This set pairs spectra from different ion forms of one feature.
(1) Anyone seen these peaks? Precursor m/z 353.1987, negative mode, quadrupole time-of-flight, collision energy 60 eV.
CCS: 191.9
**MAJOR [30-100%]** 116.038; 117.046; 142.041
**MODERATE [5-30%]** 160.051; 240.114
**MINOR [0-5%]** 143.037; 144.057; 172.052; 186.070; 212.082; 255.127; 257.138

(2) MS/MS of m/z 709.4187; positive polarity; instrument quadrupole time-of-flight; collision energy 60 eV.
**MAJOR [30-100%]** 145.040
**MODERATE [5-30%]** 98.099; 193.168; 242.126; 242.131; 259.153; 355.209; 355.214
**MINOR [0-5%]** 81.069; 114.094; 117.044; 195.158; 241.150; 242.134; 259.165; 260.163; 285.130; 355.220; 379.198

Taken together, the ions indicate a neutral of 354.2060 from 353.1987 as [M-H]-, 354.2057 from 709.4187 as [2M+H]+.
Formula	C20H26N4O2
Fragments	from the [2M+H]+ precursor, 355.214 C20H27N4O2+; 259.153 C14H19N4O+; 242.131 C14H16N3O+; 145.040 C8H5N2O+; 81.069 C6H9+
Name	rac-N-[(1R,2R)-2-[2-(1-methylcyclopropyl)acetamido]cyclohexyl]-1H-pyrrolo[3,2-b]pyridine-6-carboxamide
Smiles	CC1(CC(=O)NC2CCCCC2NC(=O)c2cnc3cc[nH]c3c2)CC1
